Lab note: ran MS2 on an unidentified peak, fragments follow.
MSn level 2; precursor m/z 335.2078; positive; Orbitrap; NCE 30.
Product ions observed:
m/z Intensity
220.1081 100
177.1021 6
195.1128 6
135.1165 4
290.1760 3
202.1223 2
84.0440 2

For [M+H]+ the neutral molecule weighs 335.2078 - 1.0073 = 334.2005.
11 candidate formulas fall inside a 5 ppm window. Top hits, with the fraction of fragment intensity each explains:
C17H26N4O3 +0.1 ppm, 100%
C10H26N10OS -2.0 ppm, 93%
C12H27ClN8O +2.7 ppm, 93%
C10H23FN10O2 +4.7 ppm, 93%
The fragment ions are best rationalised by C17H26N4O3 (delta +0.1 ppm, RDBE 7).
Fragment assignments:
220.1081 C11H14N3O2+, loss of C6H13NO
177.1021 C10H13N2O+, loss of C7H14N2O2
Annotated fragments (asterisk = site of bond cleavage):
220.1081 *C(=O)NCc1cccc(N2CCOCC2)n1
177.1021 *Cc1cccc(N2CCOCC2)n1
In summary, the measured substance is C1(C)CN(C(=O)NCc2cccc(N3CCOCC3)n2)C(C)CO1, of composition C17H26N4O3.
